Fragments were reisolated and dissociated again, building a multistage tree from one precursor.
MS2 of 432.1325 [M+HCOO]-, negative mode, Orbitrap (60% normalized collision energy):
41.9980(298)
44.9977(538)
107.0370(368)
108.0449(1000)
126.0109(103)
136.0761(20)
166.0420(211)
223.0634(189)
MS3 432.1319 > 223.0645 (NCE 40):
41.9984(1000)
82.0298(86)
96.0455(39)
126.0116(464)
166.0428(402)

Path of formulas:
C21H23ClN3O5- -(C10H11NO4)-> C11H12ClN2O-
FORMULA: C20H22ClN3O3
SMILES: CCOc1ccccc1NC(=O)NCC1CC(=O)N(c2ccc(Cl)cc2)C1
